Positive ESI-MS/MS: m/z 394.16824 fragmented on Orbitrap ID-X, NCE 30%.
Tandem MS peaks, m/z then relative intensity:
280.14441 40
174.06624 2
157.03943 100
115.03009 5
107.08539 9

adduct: [M+H]+
formula: C21H20FN5O2
smiles: O=C(c1ccc2nccnc2c1)N1CC2CCCC2(COc2ncc(F)cn2)C1
